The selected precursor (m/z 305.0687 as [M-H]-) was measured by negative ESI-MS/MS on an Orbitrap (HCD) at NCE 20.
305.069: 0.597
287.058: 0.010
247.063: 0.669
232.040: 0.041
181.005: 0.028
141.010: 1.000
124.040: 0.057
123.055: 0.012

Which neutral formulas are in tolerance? C9H15F4N2O3P (+1.1 ppm), C12H19Cl2F3O (-1.7 ppm), C15H18Cl2F2 (+2.0 ppm), C8H20ClFN4OS2 (+2.8 ppm), C15H15ClN2O3 (-3.7 ppm); 33 CHNOPSFCl formulas within 5 ppm. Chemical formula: C15H15ClN2O3. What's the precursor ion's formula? C15H14ClN2O3-. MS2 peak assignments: 247.063 C13H12ClN2O-. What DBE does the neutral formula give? 9. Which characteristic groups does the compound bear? amide, methoxy, benzene ring, pyridine, aryl chloride. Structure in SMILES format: COc1ccc(NC(=O)COc2ccc(Cl)cc2C)cn1.
